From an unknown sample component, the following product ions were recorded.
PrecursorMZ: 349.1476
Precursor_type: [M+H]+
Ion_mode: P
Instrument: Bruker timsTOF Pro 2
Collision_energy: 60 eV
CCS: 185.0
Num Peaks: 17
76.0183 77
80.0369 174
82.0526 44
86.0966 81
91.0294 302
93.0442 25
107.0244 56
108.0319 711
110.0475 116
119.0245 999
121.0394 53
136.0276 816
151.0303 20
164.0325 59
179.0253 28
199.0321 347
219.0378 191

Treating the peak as [M+H]+ leaves a neutral of 349.1476 - 1.0073 = 348.1403 Da.
Mass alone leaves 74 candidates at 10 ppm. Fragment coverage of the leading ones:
C12H16N10O3 -1.0 ppm, 99%
C17H18F2N4O2 +1.6 ppm, 100%
C14H19F3N4O3 -1.7 ppm, 99%
C12H19ClF2N8 +4.0 ppm, 100%
C17H18F2N4O2 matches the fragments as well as C14H19F3N4O3; still, the formula is C14H19F3N4O3 (-1.7 ppm, RDBE 6).
So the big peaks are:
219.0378 C8H6F3N2O2+, loss of C6H14N2O
119.0245 C6H3N2O+, loss of C8H17F3N2O2
110.0475 C5H6N2O+, loss of C9H14F3N2O2
108.0319 C5H4N2O+, loss of C9H16F3N2O2
91.0294 C5H3N2+, loss of C9H17F3N2O3
86.0966 C5H12N+, loss of C9H8F3N3O3
80.0369 C4H4N2+, loss of C10H16F3N2O3
Fragment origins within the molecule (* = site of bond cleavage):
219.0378 *C(=O)Nc1ccc(OCC(F)(F)F)nc1
119.0245 *C(=O)Nc1ccc(*)nc1
110.0475 *Nc1ccc(O*)nc1
108.0319 *Nc1ccc(O*)nc1
This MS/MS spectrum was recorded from CCCNC(=O)C(C)NC(=O)Nc1ccc(OCC(F)(F)F)nc1, which has the formula C14H19F3N4O3.
Note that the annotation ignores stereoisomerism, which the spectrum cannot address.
